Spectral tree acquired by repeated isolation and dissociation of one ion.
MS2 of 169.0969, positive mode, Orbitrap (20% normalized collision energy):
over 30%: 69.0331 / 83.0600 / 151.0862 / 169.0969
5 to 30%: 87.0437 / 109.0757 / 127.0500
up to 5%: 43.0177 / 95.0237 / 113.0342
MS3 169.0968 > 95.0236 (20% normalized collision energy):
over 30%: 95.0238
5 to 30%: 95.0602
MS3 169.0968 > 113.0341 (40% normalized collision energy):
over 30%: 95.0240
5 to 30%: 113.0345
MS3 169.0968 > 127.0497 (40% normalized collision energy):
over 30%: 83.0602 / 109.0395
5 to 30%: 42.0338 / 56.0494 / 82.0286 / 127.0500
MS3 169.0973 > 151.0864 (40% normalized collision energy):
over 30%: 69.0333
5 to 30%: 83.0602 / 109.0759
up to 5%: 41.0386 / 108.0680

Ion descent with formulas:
C8H13N2O2+ -(C4H8)-> C4H5N2O2+
C8H13N2O2+ -(C3H6)-> C5H7N2O2+
C8H13N2O2+ -(H2O)-> C8H11N2O+
ADDUCT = [M+H]+
FORMULA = C8H12N2O2
SMILES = Cc1ccn(C(C)CC(=O)O)n1
